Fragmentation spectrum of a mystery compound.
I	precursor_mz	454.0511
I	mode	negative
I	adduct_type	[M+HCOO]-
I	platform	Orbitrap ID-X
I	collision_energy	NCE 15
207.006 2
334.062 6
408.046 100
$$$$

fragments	408.046 C18H13F3N3OS2-
formula	C18H14F3N3OS2
name	2-(6,7-dihydro-5H-cyclopenta[4,5]thieno[2,3-d]pyrimidin-4-ylsulfanyl)-N-[3-(trifluoromethyl)phenyl]acetamide
smiles	O=C(CSc1ncnc2sc3c(c12)CCC3)Nc1cccc(C(F)(F)F)c1
